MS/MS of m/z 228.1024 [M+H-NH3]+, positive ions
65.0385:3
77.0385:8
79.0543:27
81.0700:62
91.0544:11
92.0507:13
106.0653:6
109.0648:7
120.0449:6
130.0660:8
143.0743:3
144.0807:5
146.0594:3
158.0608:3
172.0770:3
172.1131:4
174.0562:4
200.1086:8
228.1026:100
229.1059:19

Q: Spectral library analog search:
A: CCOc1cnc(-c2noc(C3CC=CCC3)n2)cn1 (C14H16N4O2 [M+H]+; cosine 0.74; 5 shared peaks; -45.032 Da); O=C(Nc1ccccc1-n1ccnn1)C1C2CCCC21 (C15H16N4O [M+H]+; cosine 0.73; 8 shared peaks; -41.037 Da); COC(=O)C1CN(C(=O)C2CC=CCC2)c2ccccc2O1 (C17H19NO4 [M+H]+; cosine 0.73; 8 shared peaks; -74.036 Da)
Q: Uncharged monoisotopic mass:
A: 244.1212
Q: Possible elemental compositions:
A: C7H16N8S (-0.8 ppm), C14H16N2O2 (+2.0 ppm), C11H17FN2O3 (-2.7 ppm); 12 CHNOPSFCl formulas within 10 ppm
Q: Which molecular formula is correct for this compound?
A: C14H16N2O2
Q: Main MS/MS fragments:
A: 200.1086 C13H14NO+, 130.0660 C9H8N+, 109.0648 C7H9O+, 92.0507 C6H6N+, 91.0544 C7H7+, 81.0700 C6H9+, 79.0543 C6H7+, 77.0385 C6H5+
Q: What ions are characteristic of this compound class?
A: 77.0385 = phenyl
Q: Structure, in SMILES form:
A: NC(=O)c1cccc(NC(=O)C2CC=CCC2)c1
Q: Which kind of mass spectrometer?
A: Bruker timsTOF Pro 2
Q: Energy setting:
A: stepped 20/40/60 eV
Q: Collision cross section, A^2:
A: 153.5
